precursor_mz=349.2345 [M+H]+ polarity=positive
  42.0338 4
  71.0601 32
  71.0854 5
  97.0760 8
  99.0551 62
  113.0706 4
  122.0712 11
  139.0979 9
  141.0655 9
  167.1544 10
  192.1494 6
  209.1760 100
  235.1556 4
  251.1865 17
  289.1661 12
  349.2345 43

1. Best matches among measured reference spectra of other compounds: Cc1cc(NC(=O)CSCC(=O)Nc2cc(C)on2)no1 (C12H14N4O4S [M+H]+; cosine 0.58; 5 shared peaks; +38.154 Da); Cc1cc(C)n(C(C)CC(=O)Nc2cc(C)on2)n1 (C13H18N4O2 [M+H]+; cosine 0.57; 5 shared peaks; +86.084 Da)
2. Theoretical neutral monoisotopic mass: 348.2274
3. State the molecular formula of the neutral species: C17H28N6O2
4. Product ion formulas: 289.1661 C15H21N4O2+; 251.1865 C13H23N4O+; 209.1760 C11H21N4+; 167.1544 C10H19N2+; 141.0655 C6H9N2O2+; 122.0712 C6H8N3+; 99.0551 C4H7N2O+; 71.0601 C3H7N2+
5. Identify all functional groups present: amide; lactam; secondary amine; piperazine; pyrazole
6. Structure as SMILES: CCCCCn1nc(C)c(C=NNC(=O)CC2NCCNC2=O)c1C
7. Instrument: Orbitrap ID-X
8. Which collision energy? NCE 20/30/60 merged
